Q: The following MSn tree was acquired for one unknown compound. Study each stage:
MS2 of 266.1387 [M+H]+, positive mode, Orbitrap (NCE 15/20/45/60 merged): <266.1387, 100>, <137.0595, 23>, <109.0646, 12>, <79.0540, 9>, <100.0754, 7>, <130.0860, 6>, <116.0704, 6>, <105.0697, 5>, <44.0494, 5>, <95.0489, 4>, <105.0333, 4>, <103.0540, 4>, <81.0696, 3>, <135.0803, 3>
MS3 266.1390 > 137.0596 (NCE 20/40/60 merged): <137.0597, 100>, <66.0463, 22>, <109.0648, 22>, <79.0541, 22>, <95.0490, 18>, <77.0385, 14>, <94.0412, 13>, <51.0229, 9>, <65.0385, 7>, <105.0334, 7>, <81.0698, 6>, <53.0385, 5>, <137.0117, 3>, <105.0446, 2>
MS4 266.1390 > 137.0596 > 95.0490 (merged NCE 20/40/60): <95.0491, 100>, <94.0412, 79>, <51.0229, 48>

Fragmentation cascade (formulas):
C14H20NO4+ -(C6H11NO2)-> C8H9O2+ -(C2H2O)-> C6H7O+
Empirical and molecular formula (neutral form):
C14H19NO4
What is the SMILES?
C(C1Cc2cc(OC)ccc2O1)N1CC(O)C(O)C1
